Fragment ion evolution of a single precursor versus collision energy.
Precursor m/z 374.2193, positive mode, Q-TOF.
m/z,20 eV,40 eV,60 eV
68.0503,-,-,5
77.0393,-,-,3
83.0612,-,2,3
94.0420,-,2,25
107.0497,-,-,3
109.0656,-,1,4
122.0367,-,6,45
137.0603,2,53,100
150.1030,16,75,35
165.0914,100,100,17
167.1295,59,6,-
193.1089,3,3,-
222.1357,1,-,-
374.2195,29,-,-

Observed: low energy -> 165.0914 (C10H13O2+) base peak; high energy -> 137.0603 (C8H9O2+) base peak.
Q: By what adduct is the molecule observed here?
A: [M+H]+
Q: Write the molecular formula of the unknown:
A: C19H27N5O3
Q: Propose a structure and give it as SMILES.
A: CCOc1cc(CNC(=O)NC2CCCn3nc(CC)nc32)ccc1OC
